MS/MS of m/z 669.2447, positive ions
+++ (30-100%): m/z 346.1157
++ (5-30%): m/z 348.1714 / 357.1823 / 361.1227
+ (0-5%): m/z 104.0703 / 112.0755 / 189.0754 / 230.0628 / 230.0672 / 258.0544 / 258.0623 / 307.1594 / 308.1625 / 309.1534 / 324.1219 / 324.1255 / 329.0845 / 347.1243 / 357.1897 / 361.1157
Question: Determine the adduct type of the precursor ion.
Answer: [2M+Na]+
Question: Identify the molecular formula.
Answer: C18H17N3O3
Question: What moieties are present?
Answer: carboxylic acid; amide; benzene ring; pyrazole
Question: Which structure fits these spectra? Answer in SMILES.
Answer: CN(Cc1ccc(C(=O)O)cc1)C(=O)Cn1ncc2ccccc21
Question: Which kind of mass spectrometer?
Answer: Bruker timsTOF Pro 2
Question: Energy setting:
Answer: 20/40/60 eV combined
Question: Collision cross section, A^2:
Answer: 250.8
